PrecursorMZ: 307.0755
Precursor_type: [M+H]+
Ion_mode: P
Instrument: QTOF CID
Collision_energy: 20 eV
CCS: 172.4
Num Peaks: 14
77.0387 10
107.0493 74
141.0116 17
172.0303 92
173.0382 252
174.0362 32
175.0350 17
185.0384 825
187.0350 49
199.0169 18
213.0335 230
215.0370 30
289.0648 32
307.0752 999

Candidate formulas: C9H9F3N6O3 (-2.0 ppm), C14H14N2O4S (+2.6 ppm), C13H17Cl2FN2O (-6.4 ppm); 71 CHNOPSFCl formulas within 10 ppm. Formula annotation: C14H14N2O4S. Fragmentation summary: 289.0648 C14H13N2O3S+; 213.0335 C8H9N2O3S+; 185.0384 C7H9N2O2S+; 173.0382 C6H9N2O2S+; 172.0303 C6H8N2O2S+; 107.0493 C7H7O+. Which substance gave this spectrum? methyl 4-methyl-2-(2-phenoxyacetamido)-1,3-thiazole-5-carboxylate. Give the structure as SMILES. COC(=O)c1sc(NC(=O)COc2ccccc2)nc1C.
